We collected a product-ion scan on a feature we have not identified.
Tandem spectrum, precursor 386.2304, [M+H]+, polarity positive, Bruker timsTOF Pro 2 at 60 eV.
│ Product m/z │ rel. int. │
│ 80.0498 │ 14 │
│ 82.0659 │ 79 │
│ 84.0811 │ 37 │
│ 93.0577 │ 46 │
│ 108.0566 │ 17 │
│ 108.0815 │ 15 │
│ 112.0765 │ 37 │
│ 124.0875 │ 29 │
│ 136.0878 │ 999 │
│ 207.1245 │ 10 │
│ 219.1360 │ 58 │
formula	C19H27N7O2
smiles	C1CCCn2c1nnc2Cn1cc(NC(=O)C2CCCN(C(=O)CC)C2)cn1
